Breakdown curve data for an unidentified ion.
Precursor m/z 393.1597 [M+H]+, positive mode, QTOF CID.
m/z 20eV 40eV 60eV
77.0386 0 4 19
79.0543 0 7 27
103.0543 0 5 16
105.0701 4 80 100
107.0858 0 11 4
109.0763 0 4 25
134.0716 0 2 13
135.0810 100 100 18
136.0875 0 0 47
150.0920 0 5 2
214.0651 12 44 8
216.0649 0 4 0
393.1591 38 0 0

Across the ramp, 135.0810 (C9H11O+) is the base peak at the low end and 105.0701 (C8H9+) at the high end.
Formula	C18H24N4O4S
Smiles	COc1ccc(C)cc1CNC(=O)C1c2cnn(C)c2CCN1S(C)(=O)=O
